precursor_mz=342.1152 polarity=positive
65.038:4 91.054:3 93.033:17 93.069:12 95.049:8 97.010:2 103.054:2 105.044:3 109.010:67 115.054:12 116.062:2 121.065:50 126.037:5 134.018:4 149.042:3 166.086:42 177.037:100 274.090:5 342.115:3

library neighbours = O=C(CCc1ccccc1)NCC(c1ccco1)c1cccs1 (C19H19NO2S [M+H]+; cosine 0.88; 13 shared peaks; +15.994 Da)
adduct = [M+H]+
formula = C19H19NO3S
smiles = CC(Oc1ccccc1)C(=O)NCC(c1ccsc1)c1ccco1
instrument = Orbitrap ID-X
collision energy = NCE 15/20/60 merged
